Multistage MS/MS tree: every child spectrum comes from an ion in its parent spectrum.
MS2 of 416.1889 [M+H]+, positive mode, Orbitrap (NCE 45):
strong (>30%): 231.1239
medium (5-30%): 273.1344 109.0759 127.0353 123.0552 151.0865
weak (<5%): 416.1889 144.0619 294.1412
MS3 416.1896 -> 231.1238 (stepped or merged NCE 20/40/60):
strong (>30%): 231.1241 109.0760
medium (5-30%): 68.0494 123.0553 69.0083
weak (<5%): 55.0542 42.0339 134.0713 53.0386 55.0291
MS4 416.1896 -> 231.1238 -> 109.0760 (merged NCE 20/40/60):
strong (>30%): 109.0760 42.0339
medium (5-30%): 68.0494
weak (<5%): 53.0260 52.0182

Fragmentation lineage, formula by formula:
C21H24F2N5O2+ -(C9H9F2NO)-> C12H15N4O+ -(C6H6N2O)-> C6H9N2+
Formula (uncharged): C21H23F2N5O2. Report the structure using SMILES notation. Cc1nn(-c2nc(=O)c(C)c(C)[nH]2)c(C)c1CCC(=O)NCc1c(F)cccc1F.
